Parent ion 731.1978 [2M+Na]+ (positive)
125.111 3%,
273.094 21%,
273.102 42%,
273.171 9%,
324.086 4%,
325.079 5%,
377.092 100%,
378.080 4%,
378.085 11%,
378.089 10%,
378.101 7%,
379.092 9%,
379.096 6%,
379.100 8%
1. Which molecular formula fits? C19H18N2O3S
2. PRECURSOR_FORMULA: C38H36N4NaO6S2+
3. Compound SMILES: COC(=O)CSc1nc2ccccc2c(=O)n1-c1cc(C)ccc1C
4. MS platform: Bruker timsTOF Pro 2
5. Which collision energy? 60 eV
6. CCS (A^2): 271.8
